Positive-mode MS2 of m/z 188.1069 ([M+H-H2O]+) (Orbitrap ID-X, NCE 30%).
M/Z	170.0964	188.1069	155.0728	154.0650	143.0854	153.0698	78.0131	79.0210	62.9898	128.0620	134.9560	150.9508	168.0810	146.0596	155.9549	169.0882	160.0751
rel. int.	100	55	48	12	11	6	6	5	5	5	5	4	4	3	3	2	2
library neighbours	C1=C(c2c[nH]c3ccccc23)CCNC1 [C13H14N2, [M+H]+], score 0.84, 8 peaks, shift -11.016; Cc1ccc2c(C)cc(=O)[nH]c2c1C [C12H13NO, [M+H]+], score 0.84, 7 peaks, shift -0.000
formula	C12H15NO2
smiles	Cc1ccc(N2CCCC2)c(C(=O)O)c1
name	5-methyl-2-(pyrrolidin-1-yl)benzoic acid
